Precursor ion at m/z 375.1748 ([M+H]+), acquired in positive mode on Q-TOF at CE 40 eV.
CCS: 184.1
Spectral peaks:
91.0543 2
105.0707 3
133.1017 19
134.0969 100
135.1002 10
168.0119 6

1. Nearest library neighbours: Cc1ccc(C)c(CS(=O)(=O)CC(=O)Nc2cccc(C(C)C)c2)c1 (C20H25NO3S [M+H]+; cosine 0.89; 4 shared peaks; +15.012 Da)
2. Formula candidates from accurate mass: C20H26N2O3S (+3.0 ppm), C15H30ClF2N2O2P (-7.0 ppm), C16H30Cl2F2N2O (-7.5 ppm), C12H25ClF2N6O3 (+8.2 ppm); 90 CHNOPSFCl formulas within 10 ppm
3. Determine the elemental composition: C20H26N2O3S
4. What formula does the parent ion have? C20H27N2O3S+
5. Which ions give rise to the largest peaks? 168.0119 C7H6NO2S+, 134.0969 C9H12N+, 133.1017 C10H13+
6. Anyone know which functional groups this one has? amide, sulfonamide, benzene ring
7. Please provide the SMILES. c1(C(NS(=O)(=O)c2c(C)c(C)cc(C)c2C)C(=O)N(C)C)ccccc1
